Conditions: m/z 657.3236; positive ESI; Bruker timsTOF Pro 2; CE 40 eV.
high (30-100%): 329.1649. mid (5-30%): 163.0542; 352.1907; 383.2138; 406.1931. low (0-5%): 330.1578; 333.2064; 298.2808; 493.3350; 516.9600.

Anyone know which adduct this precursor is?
[2M+H]+
Deduce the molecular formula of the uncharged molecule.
C14H24N4O3S
Any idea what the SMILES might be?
CC(=O)NC1CCCN(S(=O)(=O)c2cn[nH]c2C(C)(C)C)C1
